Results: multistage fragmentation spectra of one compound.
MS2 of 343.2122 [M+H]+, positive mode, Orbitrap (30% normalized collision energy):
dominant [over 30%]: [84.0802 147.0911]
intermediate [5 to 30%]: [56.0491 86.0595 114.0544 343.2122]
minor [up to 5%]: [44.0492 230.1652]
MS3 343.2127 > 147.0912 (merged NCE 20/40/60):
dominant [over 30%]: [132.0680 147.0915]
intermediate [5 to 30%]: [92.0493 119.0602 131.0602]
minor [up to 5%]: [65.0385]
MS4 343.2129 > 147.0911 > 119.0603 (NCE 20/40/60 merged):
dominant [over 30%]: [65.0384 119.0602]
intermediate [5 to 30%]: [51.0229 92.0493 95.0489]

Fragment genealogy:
C19H27N4O2+ -(C10H16N2O2)-> C9H11N2+ -(C2H4)-> C7H7N2+
Formula	C19H26N4O2
Smiles	CCc1nc2ccccc2n1C1CCN(C(=O)C(C)NC(C)=O)CC1
